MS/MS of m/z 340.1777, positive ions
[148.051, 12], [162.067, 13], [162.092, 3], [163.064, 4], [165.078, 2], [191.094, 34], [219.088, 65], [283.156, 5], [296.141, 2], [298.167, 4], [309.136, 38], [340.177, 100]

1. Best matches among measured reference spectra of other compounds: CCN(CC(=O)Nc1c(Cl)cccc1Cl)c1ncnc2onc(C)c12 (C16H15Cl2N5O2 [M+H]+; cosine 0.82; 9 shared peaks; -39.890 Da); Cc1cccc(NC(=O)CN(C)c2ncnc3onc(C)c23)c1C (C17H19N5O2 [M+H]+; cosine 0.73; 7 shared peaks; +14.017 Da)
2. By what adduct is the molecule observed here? [M+H]+
3. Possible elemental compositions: C10H23ClFN9O (+1.8 ppm), C18H21N5O2 (+2.6 ppm), C14H26FNO7 (+3.2 ppm), C15H25N5O2S (-7.3 ppm), C16H20F3N5 (+9.9 ppm); 33 CHNOPSFCl formulas within 10 ppm
4. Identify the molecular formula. C18H21N5O2
5. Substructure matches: amide, benzene ring, pyrimidine
6. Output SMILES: CCN(CC(=O)Nc1c(C)cccc1C)c1ncnc2onc(C)c12
7. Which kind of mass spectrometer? Bruker timsTOF Pro 2
8. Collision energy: 20 eV
9. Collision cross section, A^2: 180.9
